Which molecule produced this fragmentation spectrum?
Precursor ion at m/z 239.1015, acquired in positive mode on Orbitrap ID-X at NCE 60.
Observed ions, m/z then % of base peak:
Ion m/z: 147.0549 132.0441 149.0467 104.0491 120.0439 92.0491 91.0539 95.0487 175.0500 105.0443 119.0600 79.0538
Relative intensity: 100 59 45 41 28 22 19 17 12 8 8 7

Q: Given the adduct [M+H]+, what is the neutral mass? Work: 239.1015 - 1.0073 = 238.0942 Da.
With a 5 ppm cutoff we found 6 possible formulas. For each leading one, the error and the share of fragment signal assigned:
C12H15FN2S +0.9 ppm, 28%
C6H15ClN6O2 -1.2 ppm, 59%
C11H14N2O4 -4.8 ppm, 97%
C6H15ClN6O2 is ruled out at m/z 104.0491, a fragment that C11H14N2O4 explains as C7H6N+.
Taking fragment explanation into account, C11H14N2O4 ranks highest (-4.8 ppm; RDBE 6).
Interpretation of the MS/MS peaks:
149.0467 C8H7NO2+, loss of C3H8NO2
147.0549 C8H7N2O+, loss of C3H8O3
132.0441 C8H6NO+, loss of C3H9NO3
120.0439 C7H6NO+, loss of C4H9NO3
104.0491 C7H6N+, loss of C4H9NO4
Result: Obtucarbamate A | C11H14N2O4 | COC(=O)Nc1ccc(C)c(NC(=O)OC)c1
